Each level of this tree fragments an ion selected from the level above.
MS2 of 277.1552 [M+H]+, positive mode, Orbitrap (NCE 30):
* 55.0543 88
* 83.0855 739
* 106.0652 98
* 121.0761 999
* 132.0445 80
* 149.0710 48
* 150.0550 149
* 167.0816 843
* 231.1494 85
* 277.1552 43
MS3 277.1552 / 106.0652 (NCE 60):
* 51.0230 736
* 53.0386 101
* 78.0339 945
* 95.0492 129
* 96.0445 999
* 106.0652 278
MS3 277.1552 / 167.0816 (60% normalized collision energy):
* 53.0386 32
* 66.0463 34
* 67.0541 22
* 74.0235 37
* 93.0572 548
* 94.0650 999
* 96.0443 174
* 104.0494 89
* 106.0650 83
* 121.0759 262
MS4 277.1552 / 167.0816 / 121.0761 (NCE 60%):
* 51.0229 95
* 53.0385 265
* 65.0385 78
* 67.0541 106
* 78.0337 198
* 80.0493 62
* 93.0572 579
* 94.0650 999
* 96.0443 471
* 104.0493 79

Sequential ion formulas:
C15H21N2O3+, minus C8H13NO3 gives C7H8N+
C15H21N2O3+, minus C7H10O gives C8H11N2O2+, minus CH2O2 gives C7H9N2+
Q: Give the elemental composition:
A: C15H20N2O3
Q: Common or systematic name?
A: 2-(cyclohexylformamido)-3-(pyridin-2-yl)propanoic acid
Q: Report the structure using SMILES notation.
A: O=C(NC(Cc1ccccn1)C(=O)O)C1CCCCC1
